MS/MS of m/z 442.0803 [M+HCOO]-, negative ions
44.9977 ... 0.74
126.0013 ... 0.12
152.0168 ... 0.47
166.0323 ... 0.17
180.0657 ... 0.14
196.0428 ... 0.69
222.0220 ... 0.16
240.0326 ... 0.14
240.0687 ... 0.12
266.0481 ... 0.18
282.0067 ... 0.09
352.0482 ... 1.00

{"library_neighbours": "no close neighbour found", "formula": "C17H19NO8S", "class": "Amino acids, peptides, and analogues", "name": "Faropenem daloxate", "smiles": "Cc1oc(=O)oc1COC(=O)C1=C(C2CCCO2)SC2C(C(C)O)C(=O)N12", "instrument": "Orbitrap ID-X", "collision_energy": "merged NCE 15/20/60"}
